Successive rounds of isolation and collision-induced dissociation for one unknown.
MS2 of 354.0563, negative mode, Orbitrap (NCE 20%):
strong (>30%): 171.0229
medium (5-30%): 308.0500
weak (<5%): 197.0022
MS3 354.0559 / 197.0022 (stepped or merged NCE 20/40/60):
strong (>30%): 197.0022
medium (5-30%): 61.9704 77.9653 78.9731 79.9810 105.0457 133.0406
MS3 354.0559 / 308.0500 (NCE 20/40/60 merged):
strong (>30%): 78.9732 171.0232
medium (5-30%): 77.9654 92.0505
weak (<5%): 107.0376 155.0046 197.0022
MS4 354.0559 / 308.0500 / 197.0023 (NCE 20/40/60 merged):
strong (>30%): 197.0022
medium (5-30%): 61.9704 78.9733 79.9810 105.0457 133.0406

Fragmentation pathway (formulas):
C14H13FN3O5S-, minus C7H8FNO2 gives C7H5N2O3S-
C14H13FN3O5S-, minus CH2O2 gives C13H11FN3O3S-, minus C6H6FN gives C7H5N2O3S-
1. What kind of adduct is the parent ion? [M+HCOO]-
2. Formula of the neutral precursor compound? C13H12FN3O3S
3. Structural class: Benzenesulfonamides
4. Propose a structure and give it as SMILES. NS(=O)(=O)c1ccc(NC(=O)Nc2ccc(F)cc2)cc1
